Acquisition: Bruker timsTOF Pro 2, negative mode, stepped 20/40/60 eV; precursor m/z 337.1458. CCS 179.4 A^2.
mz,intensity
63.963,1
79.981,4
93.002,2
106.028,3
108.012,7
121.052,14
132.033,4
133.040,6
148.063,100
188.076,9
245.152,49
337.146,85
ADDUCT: [M-H]-
NEUTRAL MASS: 338.1525
PRECURSOR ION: C14H21N6O2S-
FRAGMENTS: 245.152 C12H17N6-; 148.063 C6H6N5-; 121.052 C5H5N4-
FORMULA: C14H22N6O2S
RDBE: 7
GROUPS: aniline nitrogen; sulfonamide; piperidine; pyrazole; pyrimidine
NAME: N-{[1-(ethanesulfonyl)piperidin-4-yl]methyl}-1-methyl-1H-pyrazolo[3,4-d]pyrimidin-4-amine
SMILES: C(C)S(=O)(=O)N1CCC(CNc2ncnc3c2cnn3C)CC1
